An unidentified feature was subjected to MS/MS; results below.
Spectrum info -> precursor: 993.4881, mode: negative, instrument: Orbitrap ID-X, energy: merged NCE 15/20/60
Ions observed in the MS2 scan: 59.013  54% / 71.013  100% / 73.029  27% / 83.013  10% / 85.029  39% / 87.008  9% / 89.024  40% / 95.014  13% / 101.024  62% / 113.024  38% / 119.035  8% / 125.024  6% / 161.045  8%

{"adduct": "[M+HCOO]-", "neutral_mass": "948.4930", "precursor_ion": "C47H77O22-", "fragments": "101.024 C4H5O3-, 71.013 C3H3O2-, 59.013 C2H3O2-", "diagnostic_ions": "113.024 = hexuronic-acid or hexose ring fragment, 59.013 = acetate or sugar cross-ring ion", "formula": "C46H76O20", "rdbe": "9", "class": "Steroidal glycosides", "groups": "alcohol; glycoside; epoxide; steroid-type tetracycle", "smiles": "CC(C(O)CC(C)=C(C)C)C1CCC2C3C4OC4C4(O)CC(OC5OC(CO)C(OC6OC(CO)C(OC7OC(CO)C(O)C(O)C7O)C(O)C6O)C(O)C5O)CC(O)C4(C)C3CCC12C"}
